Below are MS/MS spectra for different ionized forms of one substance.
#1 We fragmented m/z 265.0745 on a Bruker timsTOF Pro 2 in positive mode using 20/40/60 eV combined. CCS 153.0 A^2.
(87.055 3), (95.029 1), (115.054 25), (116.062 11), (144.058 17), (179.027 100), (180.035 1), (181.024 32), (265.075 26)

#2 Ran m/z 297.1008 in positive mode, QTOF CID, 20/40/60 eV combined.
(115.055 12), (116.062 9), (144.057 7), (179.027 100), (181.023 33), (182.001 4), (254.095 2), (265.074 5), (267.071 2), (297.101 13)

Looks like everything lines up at 296.0934 from 265.0745 as [M+H-CH3OH]+; 296.0935 from 297.1008 as [M+H]+ neutral.
formula: C14H17ClN2O3
fragments: from the [M+H]+ precursor, 265.074 C13H14ClN2O2+, 182.001 C8H5ClNO2+, 179.027 C10H8ClO+, 116.062 C9H8+, 115.055 C9H7+
smiles: COCCN1C(=O)NC2CC1(C)Oc1c(Cl)cccc12
